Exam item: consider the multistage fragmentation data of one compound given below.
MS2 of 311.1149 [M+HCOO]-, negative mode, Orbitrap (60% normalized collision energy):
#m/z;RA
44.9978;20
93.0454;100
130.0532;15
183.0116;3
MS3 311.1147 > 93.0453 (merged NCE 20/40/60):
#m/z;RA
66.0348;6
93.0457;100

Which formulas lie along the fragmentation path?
C16H15N4O3- -(C11H10N2O3)-> C5H5N2-
formula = C15H14N4O
class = Indoles and derivatives / N-alkylindoles
smiles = Cn1ccc2cc(NC(=O)Nc3cccnc3)ccc21
